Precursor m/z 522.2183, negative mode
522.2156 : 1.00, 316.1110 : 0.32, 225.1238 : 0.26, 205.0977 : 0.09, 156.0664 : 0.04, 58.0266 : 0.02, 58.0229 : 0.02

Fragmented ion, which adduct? [M-H]-
Give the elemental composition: C27H33N5O4S
Annotated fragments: 316.1110 C16H18N3O2S-; 225.1238 C11H17N2O3-; 205.0977 C11H13N2O2-; 156.0664 C7H10NO3-
How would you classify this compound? Amino acids, peptides, and analogues
What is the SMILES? Cc1ncsc1-c1ccc(CNC(=O)C2CC(O)CN2C(=O)C(NC(=O)C2(C#N)CC2)C(C)(C)C)cc1
Instrument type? Orbitrap ID-X
Collision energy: NCE 20
